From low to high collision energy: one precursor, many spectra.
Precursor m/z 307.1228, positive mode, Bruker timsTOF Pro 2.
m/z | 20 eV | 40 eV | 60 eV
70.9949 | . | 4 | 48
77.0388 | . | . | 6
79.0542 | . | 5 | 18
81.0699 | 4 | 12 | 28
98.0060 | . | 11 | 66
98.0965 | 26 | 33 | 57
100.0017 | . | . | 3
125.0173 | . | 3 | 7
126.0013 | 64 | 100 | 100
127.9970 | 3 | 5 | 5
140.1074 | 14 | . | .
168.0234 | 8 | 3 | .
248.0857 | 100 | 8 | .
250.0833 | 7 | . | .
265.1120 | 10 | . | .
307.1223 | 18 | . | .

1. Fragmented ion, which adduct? [M+H]+
2. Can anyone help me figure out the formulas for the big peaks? 248.0857 C12H14N3OS+; 140.1074 C8H14NO+; 98.0965 C6H12N+; 98.0060 C4H4NS+; 81.0699 C6H9+; 79.0542 C6H7+
3. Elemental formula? C14H18N4O2S
4. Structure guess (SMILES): CC(=O)NC1(c2noc(-c3scnc3C)n2)CCCCC1
5. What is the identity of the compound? N-{1-[5-(4-methyl-1,3-thiazol-5-yl)-1,2,4-oxadiazol-3-yl]cyclohexyl}acetamide
